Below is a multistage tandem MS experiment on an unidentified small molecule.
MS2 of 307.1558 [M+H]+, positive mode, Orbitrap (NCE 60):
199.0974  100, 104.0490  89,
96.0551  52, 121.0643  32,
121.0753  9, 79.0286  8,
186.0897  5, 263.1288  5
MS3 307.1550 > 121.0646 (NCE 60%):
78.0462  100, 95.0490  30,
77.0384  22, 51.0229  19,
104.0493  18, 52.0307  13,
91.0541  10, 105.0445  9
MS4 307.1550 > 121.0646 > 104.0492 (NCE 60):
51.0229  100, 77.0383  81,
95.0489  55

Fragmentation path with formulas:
C18H19N4O+ -(C10H10N4)-> C8H9O+
Q: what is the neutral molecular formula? C18H18N4O. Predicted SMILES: COc1ccc(Cc2c(N)nc(-c3ccccc3)nc2N)cc1.
